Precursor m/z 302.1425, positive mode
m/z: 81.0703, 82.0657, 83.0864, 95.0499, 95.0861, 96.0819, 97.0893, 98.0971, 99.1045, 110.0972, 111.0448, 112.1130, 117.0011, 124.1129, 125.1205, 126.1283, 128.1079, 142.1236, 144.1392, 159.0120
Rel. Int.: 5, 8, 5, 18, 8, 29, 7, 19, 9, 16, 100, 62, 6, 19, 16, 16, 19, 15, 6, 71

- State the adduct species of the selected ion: [M+H]+
- Candidate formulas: C14H23NO4S (+1.5 ppm), C11H24FNO5S (-2.3 ppm), C10H22F2N3O3P (-4.9 ppm), C8H24N5O3PS (+4.9 ppm); 28 CHNOPSFCl formulas within 10 ppm
- Give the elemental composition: C14H23NO4S
- Write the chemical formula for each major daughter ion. 159.0120 C6H7O3S+, 128.1079 C7H14NO+, 124.1129 C8H14N+, 112.1130 C7H14N+, 110.0972 C7H12N+, 98.0971 C6H12N+, 96.0819 C6H10N+, 95.0499 C6H7O+
- Key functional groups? alcohol, sulfonamide, furan
- In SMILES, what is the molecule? Cc1cc(S(=O)(=O)N2CCCC(CCO)CC2)c(C)o1
- Which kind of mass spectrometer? Bruker timsTOF Pro 2
- Collision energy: 40 eV
- Collision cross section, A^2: 165.2
